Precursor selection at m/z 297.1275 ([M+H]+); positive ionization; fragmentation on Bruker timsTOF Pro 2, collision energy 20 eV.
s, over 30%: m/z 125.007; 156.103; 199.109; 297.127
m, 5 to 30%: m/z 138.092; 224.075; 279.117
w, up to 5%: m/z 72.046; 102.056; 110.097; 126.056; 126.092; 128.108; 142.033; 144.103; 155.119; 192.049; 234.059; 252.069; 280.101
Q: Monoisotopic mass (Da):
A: 296.1195
Q: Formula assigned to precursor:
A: C14H21N2O3S+
Q: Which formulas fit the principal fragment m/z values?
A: 280.101 C14H18NO3S+; 279.117 C14H19N2O2S+; 224.075 C11H14NO2S+; 199.109 C9H15N2O3+; 156.103 C8H14NO2+; 138.092 C8H12NO+; 126.092 C7H12NO+; 125.007 C6H5OS+
Q: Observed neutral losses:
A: H3N (ammonia) to 280.101, H2O (water) to 279.117
Q: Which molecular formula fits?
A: C14H20N2O3S
Q: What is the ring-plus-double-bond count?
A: 6
Q: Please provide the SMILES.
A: Cc1ccc(C(=O)NCC2CCC(C(=O)N(C)C)O2)s1
